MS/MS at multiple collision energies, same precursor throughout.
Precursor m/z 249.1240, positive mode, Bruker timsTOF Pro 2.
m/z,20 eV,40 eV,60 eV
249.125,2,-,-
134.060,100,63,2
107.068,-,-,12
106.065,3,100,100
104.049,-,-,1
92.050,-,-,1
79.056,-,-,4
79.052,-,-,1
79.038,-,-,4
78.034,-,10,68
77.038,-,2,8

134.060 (C8H8NO+) rules the low-energy spectrum, and 106.065 (C7H8N+) rules the high-energy one.
adduct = [M+H]+
fragments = 134.060 C8H8NO+; 106.065 C7H8N+; 78.034 C5H4N+
formula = C13H16N2O3
smiles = O=C(O)C1CCCN1C(=O)CCc1ccccn1
